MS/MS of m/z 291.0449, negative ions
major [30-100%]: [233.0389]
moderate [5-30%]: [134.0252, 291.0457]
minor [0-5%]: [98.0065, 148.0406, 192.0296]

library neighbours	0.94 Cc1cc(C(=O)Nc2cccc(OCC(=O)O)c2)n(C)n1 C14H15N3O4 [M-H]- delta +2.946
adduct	[M-H]-
neutral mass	292.0518
formula	C13H12N2O4S
fragments	233.0389 C11H9N2O2S-, 134.0252 C7H4NO2-, 98.0065 C4H4NS-
smiles	Cc1ncsc1C(=O)Nc1cccc(OCC(=O)O)c1
instrument	Bruker timsTOF Pro 2
collision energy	20 eV
ccs	166.9
